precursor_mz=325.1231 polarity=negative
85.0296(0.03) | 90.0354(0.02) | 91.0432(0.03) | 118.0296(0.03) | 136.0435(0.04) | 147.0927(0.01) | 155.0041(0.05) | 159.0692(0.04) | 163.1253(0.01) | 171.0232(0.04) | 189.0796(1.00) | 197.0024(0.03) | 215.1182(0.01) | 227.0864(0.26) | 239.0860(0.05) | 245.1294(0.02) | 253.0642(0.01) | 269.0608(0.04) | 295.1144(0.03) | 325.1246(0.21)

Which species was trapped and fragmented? [M-H]-. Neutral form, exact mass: 326.1300. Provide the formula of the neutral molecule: C15H22N2O4S. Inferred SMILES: CC(C)(C)NS(=O)(=O)c1cccc(NC(=O)C2CCOC2)c1. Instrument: Bruker timsTOF Pro 2. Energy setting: 40 eV. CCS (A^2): 178.8.
